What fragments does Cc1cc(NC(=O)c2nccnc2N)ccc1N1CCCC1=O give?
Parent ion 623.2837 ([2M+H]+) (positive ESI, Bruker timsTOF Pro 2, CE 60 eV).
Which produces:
+++ (> 30 %)	94.0409, 122.0358, 191.1190, 294.1357, 312.1462
++ (5–30 %)	112.0508, 217.0990
+ (≤ 5 %)	227.0943
CCS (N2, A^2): 242.1
